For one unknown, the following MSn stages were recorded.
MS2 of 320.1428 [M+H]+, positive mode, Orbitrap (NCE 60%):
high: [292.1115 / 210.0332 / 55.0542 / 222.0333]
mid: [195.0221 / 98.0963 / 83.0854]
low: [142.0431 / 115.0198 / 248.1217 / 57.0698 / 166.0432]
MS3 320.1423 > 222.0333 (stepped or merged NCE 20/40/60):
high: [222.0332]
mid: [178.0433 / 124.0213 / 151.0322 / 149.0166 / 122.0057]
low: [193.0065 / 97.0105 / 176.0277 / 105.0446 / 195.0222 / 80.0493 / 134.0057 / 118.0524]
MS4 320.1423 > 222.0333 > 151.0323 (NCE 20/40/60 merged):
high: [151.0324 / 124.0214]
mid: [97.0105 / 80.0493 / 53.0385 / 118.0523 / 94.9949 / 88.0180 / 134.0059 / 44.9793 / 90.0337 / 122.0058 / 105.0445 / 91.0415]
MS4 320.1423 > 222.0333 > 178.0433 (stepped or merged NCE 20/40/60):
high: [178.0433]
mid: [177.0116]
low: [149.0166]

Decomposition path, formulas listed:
C16H22N3O2S+ -(C7H14)-> C9H8N3O2S+ -(C2HNO2)-> C7H7N2S+
C16H22N3O2S+ -(C7H14)-> C9H8N3O2S+ -(CO2)-> C8H8N3S+
1. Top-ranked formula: C16H21N3O2S
2. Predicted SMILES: CCOC(=O)c1sc2ncnc(N3CCCC(C)C3)c2c1C
